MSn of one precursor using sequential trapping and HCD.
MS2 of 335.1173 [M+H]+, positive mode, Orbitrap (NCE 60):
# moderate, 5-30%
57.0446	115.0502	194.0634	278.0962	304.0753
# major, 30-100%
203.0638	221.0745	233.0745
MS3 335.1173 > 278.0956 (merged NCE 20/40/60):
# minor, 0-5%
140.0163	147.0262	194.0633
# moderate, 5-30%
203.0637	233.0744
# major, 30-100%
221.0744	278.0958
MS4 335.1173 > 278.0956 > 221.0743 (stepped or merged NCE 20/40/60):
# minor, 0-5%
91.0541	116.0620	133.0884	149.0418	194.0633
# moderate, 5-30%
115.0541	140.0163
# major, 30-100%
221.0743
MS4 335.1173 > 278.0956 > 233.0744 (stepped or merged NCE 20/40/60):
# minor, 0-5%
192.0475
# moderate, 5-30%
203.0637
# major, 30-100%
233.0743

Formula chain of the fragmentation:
C15H19N4O3S+ -(C2H3NO)-> C13H16N3O2S+ -(C2H3NO)-> C11H13N2OS+
C15H19N4O3S+ -(C2H3NO)-> C13H16N3O2S+ -(CH3NO)-> C12H13N2OS+
Based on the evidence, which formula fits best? C15H18N4O3S
Report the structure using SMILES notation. O=C(NC)NC(=O)Cn1cnc2sc3c(c2c1=O)CCCCC3
